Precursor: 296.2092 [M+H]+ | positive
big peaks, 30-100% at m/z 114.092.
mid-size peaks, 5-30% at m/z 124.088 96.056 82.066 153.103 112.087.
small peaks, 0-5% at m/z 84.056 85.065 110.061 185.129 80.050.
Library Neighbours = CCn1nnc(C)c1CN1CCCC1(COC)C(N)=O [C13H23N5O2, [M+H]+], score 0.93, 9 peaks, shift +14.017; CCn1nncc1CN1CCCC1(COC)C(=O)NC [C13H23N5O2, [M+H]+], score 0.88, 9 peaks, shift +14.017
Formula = C14H25N5O2
Fragments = 153.103 C8H13N2O+, 124.088 C6H10N3+, 114.092 C6H12NO+, 96.056 C4H6N3+, 82.066 C5H8N+
Smiles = CCn1nnc(C)c1CN1CCCC1(COC)C(=O)NC
Name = 1-[(1-ethyl-4-methyl-1H-1,2,3-triazol-5-yl)methyl]-2-(methoxymethyl)-N-methylpyrrolidine-2-carboxamide
Instrument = Bruker timsTOF Pro 2
Collision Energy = 40 eV
Ccs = 168.6
